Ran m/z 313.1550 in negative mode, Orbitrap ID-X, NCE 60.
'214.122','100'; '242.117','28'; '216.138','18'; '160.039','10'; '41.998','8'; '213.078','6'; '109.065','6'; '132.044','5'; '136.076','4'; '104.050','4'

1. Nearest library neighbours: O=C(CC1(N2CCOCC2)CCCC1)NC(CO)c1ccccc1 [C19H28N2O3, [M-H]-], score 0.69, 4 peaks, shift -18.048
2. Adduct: [M-H]-
3. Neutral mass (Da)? 314.1630
4. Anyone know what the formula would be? C18H22N2O3
5. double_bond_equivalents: 9
6. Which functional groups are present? carboxylic acid, amide, nitrile, benzene ring
7. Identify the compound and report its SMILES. N#CCCN(Cc1ccccc1)C(=O)C1CCCCC1C(=O)O
8. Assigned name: 2-{[benzyl(2-cyanoethyl)amino]carbonyl}cyclohexanecarboxylic acid
